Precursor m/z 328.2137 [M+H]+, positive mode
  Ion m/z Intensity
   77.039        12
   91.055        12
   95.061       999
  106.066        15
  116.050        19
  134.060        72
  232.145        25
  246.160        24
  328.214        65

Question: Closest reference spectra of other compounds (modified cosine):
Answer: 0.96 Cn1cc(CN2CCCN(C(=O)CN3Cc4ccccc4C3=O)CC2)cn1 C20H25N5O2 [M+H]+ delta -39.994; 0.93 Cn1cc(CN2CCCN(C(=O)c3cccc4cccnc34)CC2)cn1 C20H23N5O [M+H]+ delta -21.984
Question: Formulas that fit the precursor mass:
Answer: C18H25N5O (+1.6 ppm), C15H26FN5O2 (-1.9 ppm), C18H33NS2 (+3.0 ppm), C10H29N7O3S (+3.6 ppm), C12H27F2N5O3 (-5.4 ppm); 18 CHNOPSFCl formulas within 10 ppm
Question: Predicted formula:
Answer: C18H25N5O
Question: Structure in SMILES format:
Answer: n1(C)cc(CN2CCCN(C(=O)c3ccccc3NC)CC2)cn1
Question: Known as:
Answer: N-methyl-2-{4-[(1-methyl-1H-pyrazol-4-yl)methyl]-1,4-diazepane-1-carbonyl}aniline
Question: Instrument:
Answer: Bruker timsTOF Pro 2
Question: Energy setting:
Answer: 20/40/60 eV combined
Question: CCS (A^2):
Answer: 176.7
